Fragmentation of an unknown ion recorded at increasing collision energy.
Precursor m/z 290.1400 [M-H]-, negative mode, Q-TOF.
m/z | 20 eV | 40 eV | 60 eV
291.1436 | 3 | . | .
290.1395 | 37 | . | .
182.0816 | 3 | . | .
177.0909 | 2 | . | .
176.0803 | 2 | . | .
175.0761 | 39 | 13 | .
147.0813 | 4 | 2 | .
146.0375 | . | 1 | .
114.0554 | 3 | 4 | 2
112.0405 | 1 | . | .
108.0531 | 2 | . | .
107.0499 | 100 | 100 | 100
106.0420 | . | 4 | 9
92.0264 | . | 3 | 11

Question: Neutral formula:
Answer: C16H21NO4
Question: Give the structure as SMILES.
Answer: CCC(Oc1cccc(C)c1)C(=O)N1CCCC1C(=O)O
